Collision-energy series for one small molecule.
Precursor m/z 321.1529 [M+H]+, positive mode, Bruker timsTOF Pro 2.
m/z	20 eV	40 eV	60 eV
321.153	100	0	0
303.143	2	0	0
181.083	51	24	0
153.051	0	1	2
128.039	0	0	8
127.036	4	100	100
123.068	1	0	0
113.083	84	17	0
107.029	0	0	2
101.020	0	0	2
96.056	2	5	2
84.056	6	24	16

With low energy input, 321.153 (C16H19F2N4O+) is the prominent product ion; with high energy input, 127.036 (C7H5F2+) is.
{"fragments": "181.083 C11H11F2+, 127.036 C7H5F2+, 113.083 C4H9N4+, 84.056 C3H6N3+", "formula": "C16H18F2N4O", "smiles": "n1(C)cnnc1CNC(=O)C1(c2ccc(F)cc2F)CCCC1"}
